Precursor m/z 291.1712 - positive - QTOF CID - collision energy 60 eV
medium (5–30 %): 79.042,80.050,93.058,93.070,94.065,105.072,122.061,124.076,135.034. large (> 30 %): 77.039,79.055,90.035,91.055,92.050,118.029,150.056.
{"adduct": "[M+H]+", "formula": "C16H22N2O3", "precursor_ion": "C16H23N2O3+", "smiles": "COc1ccc(CC(=O)N2CCC(O)CC23CCC3)nc1", "name": "1-{8-hydroxy-5-azaspiro[3.5]nonan-5-yl}-2-(5-methoxypyridin-2-yl)ethan-1-one"}
